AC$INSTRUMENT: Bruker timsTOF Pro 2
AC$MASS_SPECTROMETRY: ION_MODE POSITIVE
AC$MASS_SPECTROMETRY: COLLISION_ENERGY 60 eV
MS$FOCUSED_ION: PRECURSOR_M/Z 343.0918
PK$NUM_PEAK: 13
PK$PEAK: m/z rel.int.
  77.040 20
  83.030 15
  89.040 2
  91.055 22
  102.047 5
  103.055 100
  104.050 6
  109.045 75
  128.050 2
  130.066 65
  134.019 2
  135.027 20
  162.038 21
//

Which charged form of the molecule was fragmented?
[M+H]+
What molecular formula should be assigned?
C18H15FN2O2S
Output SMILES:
Fc1ccccc1CNC(=O)Cn1cc(-c2ccccc2)sc1=O
